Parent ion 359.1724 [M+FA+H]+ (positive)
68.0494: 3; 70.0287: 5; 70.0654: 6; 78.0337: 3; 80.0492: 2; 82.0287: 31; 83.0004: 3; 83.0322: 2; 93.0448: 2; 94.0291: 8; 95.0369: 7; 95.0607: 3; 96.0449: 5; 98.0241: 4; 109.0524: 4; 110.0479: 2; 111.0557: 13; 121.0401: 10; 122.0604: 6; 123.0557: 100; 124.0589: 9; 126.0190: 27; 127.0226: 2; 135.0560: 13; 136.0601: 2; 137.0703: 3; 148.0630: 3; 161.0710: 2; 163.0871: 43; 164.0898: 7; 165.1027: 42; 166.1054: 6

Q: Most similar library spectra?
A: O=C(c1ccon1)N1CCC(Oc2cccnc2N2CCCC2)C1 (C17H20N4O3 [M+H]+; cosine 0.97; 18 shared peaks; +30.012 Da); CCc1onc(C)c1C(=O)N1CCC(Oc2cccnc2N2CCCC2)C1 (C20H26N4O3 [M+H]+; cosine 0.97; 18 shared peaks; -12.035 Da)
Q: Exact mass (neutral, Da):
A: 312.1586
Q: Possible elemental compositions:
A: C17H20N4O2 (+3.3 ppm), C10H17FN10O (+8.2 ppm), C12H18F2N8 (-8.3 ppm); 31 CHNOPSFCl formulas within 10 ppm
Q: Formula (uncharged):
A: C17H20N4O2
Q: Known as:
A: 6-(azepan-1-yl)-N-(4-hydroxypyridin-3-yl)pyridine-3-carboxamide
Q: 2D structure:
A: c1cc(C(=O)Nc2cnccc2O)cnc1N1CCCCCC1
Q: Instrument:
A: Bruker timsTOF Pro 2
Q: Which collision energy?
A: 60 eV
Q: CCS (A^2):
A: 177.3
